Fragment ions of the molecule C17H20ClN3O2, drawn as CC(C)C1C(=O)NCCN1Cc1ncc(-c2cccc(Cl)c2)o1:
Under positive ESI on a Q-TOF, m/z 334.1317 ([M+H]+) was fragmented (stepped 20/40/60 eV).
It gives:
strong, over 30%: 127.1234 [C7H15N2+] 137.0156 192.0215 [C10H7ClNO+] 306.1373 [C16H21ClN3O+]
medium, 5 to 30%: 84.0813 [C5H10N+] 98.0969 [C6H12N+] 101.0389 102.0467 138.9950 155.1182 [C8H15N2O+] 235.0638 [C12H12ClN2O+]
weak, up to 5%: 84.0688 [C4H8N2+] 110.9999 [C6H4Cl+] 142.1104 [C7H14N2O+] 180.0214 [C9H7ClNO+] 334.1317 [C17H21ClN3O2+]
Ion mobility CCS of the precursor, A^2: 186.1
